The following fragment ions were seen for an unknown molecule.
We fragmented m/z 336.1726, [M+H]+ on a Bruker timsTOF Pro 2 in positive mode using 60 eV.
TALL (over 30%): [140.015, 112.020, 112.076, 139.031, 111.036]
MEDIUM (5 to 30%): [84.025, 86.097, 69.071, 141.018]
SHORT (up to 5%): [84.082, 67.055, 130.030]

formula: C17H22FN3O3
groups: amide, pyridine, piperidine, aryl fluoride
smiles: O=C(NC1CCC(C(=O)N2CCCCC2)C1)c1cc(F)cnc1O
name: 5-fluoro-2-hydroxy-N-[(1S,3R)-3-(piperidine-1-carbonyl)cyclopentyl]pyridine-3-carboxamide
